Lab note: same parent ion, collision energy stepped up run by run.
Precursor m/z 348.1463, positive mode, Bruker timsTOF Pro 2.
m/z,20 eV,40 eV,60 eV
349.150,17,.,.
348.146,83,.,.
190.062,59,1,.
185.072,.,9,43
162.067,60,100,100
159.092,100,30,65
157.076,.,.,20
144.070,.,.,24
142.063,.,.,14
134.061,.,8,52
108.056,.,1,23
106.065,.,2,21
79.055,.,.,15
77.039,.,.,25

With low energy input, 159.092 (C10H11N2+) is the prominent product ion; with high energy input, 162.067 (C8H8N3O+) is.
1. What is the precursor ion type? [M+H]+
2. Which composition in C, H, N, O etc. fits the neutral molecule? C19H17N5O2
3. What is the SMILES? Cc1[nH]c2ccnn2c(=O)c1CC(=O)Nc1ccc(C)c2ncccc12
